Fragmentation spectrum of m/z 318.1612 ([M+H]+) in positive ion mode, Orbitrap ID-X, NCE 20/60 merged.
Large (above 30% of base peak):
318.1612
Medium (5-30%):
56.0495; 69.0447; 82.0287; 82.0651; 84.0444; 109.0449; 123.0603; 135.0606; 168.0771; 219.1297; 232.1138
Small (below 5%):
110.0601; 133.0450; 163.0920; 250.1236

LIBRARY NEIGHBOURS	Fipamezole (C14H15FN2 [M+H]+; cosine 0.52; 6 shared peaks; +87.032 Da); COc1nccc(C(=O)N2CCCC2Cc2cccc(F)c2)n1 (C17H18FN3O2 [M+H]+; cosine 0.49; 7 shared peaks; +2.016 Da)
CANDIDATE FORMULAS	C17H20FN3O2 (-0.1 ppm), C9H22ClF2N7O (-1.0 ppm), C12H23F4N3S (-3.0 ppm); 15 CHNOPSFCl formulas within 5 ppm
FORMULA	C17H20FN3O2
FRAGMENTS	168.0771 C7H10N3O2+; 135.0606 C9H8F+; 109.0449 C7H6F+; 82.0651 C5H8N+; 56.0495 C3H6N+
SMILES	Cn1c(N2CCC(c3cccc(F)c3)CC2)cc(=O)n(C)c1=O
